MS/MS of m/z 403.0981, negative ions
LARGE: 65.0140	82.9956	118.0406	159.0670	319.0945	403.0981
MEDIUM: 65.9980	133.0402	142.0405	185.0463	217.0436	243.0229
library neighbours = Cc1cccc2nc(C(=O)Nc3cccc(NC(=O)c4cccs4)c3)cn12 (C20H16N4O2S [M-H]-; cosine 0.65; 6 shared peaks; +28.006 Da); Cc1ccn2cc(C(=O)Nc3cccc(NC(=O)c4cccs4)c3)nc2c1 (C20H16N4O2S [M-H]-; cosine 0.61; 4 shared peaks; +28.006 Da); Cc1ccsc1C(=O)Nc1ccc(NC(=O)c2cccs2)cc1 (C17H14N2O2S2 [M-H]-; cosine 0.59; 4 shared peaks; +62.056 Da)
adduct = [M-H]-
neutral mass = 404.1055
formula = C20H16N6O2S
fragments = 319.0945 C16H11N6O2-, 82.9956 C4H3S-, 65.0140 C3HN2-
smiles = Nc1c(C(=O)Nc2cccc(NC(=O)c3cccs3)c2)cnn1-c1ccccn1
instrument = Orbitrap ID-X
collision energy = NCE 20/30/60 merged
